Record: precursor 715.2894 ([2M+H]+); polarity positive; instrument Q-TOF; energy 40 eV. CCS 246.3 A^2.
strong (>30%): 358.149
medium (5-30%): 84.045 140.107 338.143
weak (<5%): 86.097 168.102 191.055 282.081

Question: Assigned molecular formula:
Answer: C15H18F3N5O2
Question: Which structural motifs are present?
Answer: lactam, pyrazole, trifluoromethyl
Question: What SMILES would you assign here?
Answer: CC(C)CN1CC(c2nc(-c3cn(C)nc3C(F)(F)F)no2)CC1=O
